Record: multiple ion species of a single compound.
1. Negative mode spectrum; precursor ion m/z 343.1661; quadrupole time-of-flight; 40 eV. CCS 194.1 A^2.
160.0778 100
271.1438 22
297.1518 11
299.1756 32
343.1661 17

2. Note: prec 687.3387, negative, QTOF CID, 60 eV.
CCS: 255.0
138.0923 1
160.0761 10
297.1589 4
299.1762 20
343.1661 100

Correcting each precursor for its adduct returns 344.1734 from 343.1661 as [M-H]-, 344.1730 from 687.3387 as [2M-H]-.
Provide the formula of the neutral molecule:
C19H24N2O4
Fragment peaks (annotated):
from the [2M-H]- precursor, 343.1661 C19H23N2O4-; 299.1762 C18H23N2O2-; 297.1589 C18H21N2O2-; 160.0761 C10H10NO-
Which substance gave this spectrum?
3-{1-[4-(2-oxopyrrolidin-1-yl)benzoyl]piperidin-3-yl}propanoic acid
Canonical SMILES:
O=C(O)CCC1CCCN(C(=O)c2ccc(N3CCCC3=O)cc2)C1
